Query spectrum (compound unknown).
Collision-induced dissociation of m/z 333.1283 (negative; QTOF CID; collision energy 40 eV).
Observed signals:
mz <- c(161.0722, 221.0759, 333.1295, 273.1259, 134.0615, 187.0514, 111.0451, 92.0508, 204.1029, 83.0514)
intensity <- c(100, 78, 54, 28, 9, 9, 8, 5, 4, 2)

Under [M-H]-, neutral M equals 333.1283 + 1.0073 = 334.1356 Da.
Of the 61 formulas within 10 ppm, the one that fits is C17H22N2O3S (+1.4 ppm, RDBE 8).
Taking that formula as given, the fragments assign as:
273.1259 C15H17N2O3-, loss of C2H4S
221.0759 C11H13N2OS-, loss of C6H8O2
187.0514 C10H7N2O2-, loss of C7H14OS
161.0722 C9H9N2O-, loss of C8H12O2S
134.0615 C8H8NO-, loss of C9H13NO2S
111.0451 C6H7O2-, loss of C11H14N2OS
92.0508 C6H6N-, loss of C11H15NO3S
Bond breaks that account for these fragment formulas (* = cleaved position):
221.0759 *Nc1cccc(C(=O)N2CCSCC2)c1
111.0451 *C(=O)C1CCOCC1
92.0508 *Nc1cccc(*)c1
Record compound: N-[3-(thiomorpholine-4-carbonyl)phenyl]oxane-4-carboxamide [C17H22N2O3S] O=C(Nc1cccc(C(=O)N2CCSCC2)c1)C1CCOCC1
Some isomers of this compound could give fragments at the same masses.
